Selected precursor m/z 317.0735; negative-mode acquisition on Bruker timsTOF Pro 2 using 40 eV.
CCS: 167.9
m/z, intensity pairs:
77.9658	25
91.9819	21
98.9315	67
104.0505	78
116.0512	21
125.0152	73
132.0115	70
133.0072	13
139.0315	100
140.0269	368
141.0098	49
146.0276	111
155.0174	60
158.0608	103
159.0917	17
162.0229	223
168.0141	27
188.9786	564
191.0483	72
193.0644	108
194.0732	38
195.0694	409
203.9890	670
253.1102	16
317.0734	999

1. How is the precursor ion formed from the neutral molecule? [M-H]-
2. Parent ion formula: C13H18ClN2O3S-
3. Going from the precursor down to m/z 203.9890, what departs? C6H11NO
4. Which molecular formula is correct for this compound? C13H19ClN2O3S
5. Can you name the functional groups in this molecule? primary amine, sulfonamide, benzene ring, aryl chloride
6. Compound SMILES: Cc1ccc(Cl)c(S(=O)(=O)NC2(CN)CCOCC2)c1
